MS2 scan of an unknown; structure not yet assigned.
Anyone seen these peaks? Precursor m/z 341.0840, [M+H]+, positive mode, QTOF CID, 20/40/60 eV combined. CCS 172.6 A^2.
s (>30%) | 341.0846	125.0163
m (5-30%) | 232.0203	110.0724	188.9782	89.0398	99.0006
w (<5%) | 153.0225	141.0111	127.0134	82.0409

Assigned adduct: [M+H]+. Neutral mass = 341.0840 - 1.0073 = 340.0767 Da.
109 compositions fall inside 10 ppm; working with C14H17ClN4O2S (+1.9 ppm; RDBE 8).
Annotated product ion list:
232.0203 C9H11ClNO2S+, loss of C5H7N3
188.9782 C7H6ClO2S+, loss of C7H12N4
153.0225 C5H5N4S+, loss of C9H13ClO2
110.0724 C5H8N3+, loss of C9H10ClNO2S
89.0398 C7H5+, loss of C7H13ClN4O2S
Bond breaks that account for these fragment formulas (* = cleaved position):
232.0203 *CCNS(=O)(=O)c1c(C)cccc1Cl
188.9782 *S(=O)(=O)c1c(C)cccc1Cl
110.0724 *n1cnnc1C1CC1
89.0398 *c1cccc(C)c1*
The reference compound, Cc1cccc(Cl)c1S(=O)(=O)NCCn1cnnc1C1CC1, has the formula C14H17ClN4O2S.
